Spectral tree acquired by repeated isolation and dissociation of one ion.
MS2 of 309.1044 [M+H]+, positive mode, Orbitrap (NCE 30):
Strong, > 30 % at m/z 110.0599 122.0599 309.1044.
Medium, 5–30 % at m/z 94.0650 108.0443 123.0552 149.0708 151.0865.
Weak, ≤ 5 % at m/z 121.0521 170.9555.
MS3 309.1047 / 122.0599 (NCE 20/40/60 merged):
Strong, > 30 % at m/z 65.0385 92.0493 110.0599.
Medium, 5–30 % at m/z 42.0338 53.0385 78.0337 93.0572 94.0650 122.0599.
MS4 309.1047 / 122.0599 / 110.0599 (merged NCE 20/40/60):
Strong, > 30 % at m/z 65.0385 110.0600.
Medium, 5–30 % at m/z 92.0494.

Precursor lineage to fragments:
C15H15F2N2O3+, minus C8H7F2NO2 gives C7H8NO+, minus C gives C6H8NO+
formula: C15H14F2N2O3
name: 2-(3,4-DIFLUOROPHENOXY)-N-[(2-METHOXYPYRIDIN-3-YL)METHYL]ACETAMIDE
smiles: COc1ncccc1CNC(=O)COc1ccc(F)c(F)c1
